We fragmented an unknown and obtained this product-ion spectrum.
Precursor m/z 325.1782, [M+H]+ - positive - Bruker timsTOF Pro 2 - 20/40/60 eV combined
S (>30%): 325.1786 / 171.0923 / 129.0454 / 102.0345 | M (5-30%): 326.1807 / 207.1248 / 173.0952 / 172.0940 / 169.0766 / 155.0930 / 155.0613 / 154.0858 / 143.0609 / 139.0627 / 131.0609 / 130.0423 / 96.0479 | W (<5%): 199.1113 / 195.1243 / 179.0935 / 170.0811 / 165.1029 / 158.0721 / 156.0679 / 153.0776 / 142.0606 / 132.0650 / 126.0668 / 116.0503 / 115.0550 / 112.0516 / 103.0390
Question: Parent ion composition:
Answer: C17H21N6O+
Question: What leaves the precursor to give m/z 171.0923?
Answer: C6H10N4O
Question: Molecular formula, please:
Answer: C17H20N6O
Question: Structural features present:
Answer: tertiary amine, aniline nitrogen, nitrile, benzene ring, pyrrolidine, pyrimidine
Question: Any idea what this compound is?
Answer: 4-(3-{[(2-amino-6-oxo-1,6-dihydropyrimidin-4-yl)methyl](methyl)amino}pyrrolidin-1-yl)benzonitrile
Question: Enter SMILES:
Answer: C(#N)c1ccc(N2CCC(N(C)Cc3cc(=O)[nH]c(N)n3)C2)cc1
